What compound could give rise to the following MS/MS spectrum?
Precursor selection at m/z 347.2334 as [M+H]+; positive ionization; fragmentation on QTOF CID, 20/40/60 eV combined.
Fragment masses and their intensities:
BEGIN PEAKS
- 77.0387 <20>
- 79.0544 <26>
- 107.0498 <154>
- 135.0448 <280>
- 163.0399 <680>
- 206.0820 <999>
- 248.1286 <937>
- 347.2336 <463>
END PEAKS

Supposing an [M+H]+ ion, M works out to 347.2334 - 1.0073 = 346.2261 Da.
Note: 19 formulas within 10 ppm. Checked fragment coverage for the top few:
C13H30N8OS -0.6 ppm, 100%
C20H30N2O3 +1.4 ppm, 100%
C15H31ClN6O +3.9 ppm, 94%
Equal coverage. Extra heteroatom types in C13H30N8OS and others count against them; C20H30N2O3 stands (+1.4 ppm, RDBE 7).
Fragment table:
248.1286 C14H18NO3+, loss of C6H13N
206.0820 C11H12NO3+, loss of C9H19N
163.0399 C9H7O3+, loss of C11H24N2
135.0448 C8H7O2+, loss of C12H24N2O
107.0498 C7H7O+, loss of C13H24N2O2
The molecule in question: 4-{[2-(azepan-1-yl)ethyl](propan-2-yl)carbamoyl}-3-methylbenzoic acid (C20H30N2O3), SMILES Cc1cc(C(=O)O)ccc1C(=O)N(CCN1CCCCCC1)C(C)C.
